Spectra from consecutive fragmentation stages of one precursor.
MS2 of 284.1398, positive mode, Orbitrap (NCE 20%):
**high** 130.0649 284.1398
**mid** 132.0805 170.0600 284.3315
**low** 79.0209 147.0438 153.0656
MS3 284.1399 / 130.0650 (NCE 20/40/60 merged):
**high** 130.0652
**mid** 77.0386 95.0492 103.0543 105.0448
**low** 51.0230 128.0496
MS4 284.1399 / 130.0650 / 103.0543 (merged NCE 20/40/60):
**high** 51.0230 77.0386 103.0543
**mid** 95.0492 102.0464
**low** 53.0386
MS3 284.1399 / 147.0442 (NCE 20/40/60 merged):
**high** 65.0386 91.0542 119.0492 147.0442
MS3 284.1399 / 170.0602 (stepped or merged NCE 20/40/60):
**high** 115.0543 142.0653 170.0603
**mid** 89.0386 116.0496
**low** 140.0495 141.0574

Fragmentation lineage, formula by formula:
C16H18N3O2+, minus C7H10N2O2 gives C9H8N+, minus CHN gives C8H7+
C16H18N3O2+, minus C5H10N2O gives C11H8NO+
ADDUCT	[M+H]+
FORMULA	C16H17N3O2
SMILES	[nH]1cc(CC2NC(=O)C3CCCN3C2=O)c2ccccc12
REPORTED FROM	Aspergillus fumigatus, Streptomyces xanthophaeus, Streptomyces filamentosus, Streptomyces asenjonii, among others
